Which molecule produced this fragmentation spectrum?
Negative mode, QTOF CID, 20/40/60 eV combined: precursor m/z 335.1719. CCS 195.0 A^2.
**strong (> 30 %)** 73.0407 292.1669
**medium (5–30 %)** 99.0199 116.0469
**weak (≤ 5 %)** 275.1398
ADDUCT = [M-H]-
FORMULA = C16H24N4O4
SMILES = CC(C)(C)OCc1cccc(CNC(=O)NC(C(N)=O)C(N)=O)c1
